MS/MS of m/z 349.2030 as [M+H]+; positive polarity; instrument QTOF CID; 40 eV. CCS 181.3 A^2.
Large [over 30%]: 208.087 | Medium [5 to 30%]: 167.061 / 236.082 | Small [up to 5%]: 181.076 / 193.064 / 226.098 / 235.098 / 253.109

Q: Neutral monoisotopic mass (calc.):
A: 348.1950
Q: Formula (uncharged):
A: C21H24N4O
Q: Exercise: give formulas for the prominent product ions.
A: 236.082 C14H10N3O+; 208.087 C13H10N3+
Q: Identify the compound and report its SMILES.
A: c1ccccc1-n1nc(C)c2ccc(C(=O)N3C(C)CCCC3C)nc21
